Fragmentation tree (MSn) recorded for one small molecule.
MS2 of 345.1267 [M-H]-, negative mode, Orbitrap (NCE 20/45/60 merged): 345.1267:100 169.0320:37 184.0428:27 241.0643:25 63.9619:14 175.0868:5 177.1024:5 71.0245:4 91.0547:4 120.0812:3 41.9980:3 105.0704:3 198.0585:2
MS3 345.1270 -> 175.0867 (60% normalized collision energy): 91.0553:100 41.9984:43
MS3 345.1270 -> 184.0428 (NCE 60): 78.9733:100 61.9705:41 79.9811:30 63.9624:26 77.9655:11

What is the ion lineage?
C18H21N2O3S- -(C8H10O2S)-> C10H11N2O-
C18H21N2O3S- -(C10H11NO)-> C8H10NO2S-
Q: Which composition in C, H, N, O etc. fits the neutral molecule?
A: C18H22N2O3S
Q: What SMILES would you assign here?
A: Cc1ccc(C)c(S(=O)(=O)NCC(=O)NCCc2ccccc2)c1
Q: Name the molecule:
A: 2-(2,5-dimethylphenylsulfonamido)-N-phenethylacetamide
